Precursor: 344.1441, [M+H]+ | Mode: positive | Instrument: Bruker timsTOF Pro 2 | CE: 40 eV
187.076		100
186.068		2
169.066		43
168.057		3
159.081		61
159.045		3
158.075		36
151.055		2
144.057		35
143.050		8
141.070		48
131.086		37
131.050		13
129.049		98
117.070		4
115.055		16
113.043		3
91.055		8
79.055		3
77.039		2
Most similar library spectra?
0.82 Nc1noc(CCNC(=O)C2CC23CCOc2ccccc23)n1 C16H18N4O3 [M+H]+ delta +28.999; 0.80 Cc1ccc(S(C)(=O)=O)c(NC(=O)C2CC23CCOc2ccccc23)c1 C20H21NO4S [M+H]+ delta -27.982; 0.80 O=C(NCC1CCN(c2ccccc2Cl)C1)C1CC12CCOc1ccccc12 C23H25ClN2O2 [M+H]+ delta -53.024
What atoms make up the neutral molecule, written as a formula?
C18H21N3O2S
Which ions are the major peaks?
187.076 C12H11O2+, 169.066 C12H9O+, 159.081 C11H11O+, 158.075 C6H12N3S+, 141.070 C11H9+, 131.086 C10H11+, 129.049 C5H9N2S+, 115.055 C9H7+
Any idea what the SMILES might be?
CC(C)c1nnc(CNC(=O)C2CC23CCOc2ccccc23)s1
